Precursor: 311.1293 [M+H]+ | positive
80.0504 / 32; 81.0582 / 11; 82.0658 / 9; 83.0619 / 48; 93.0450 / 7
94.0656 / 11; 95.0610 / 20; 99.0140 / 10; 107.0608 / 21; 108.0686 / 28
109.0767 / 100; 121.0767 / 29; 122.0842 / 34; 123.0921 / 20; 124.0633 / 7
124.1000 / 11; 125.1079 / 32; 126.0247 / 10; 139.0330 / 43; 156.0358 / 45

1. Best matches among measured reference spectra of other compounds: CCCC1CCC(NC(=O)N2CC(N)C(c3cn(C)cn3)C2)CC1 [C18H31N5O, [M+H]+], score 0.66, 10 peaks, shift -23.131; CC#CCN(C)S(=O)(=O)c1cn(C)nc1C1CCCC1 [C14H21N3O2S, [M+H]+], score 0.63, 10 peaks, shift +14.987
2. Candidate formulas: C10H12F2N10 (+1.9 ppm), C12H18N6O2S (+2.7 ppm), C17H20F2OS (+5.6 ppm), C16H20ClFN2O (-9.0 ppm), C13H23FO5S (-9.7 ppm); 43 CHNOPSFCl formulas within 10 ppm
3. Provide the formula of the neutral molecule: C12H18N6O2S
4. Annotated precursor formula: C12H19N6O2S+
5. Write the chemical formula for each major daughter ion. 139.0330 C6H7N2S+; 125.1079 C7H13N2+; 122.0842 C7H10N2+; 109.0767 C6H9N2+; 83.0619 C4H7N2+
6. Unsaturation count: 7
7. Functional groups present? sulfone, imidazole
8. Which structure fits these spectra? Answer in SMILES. CC(C)c1cnc(S(=O)(=O)Cc2nnnn2C2CC2)n1C
9. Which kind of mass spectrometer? Bruker timsTOF Pro 2
10. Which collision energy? 60 eV
11. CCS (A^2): 170.0
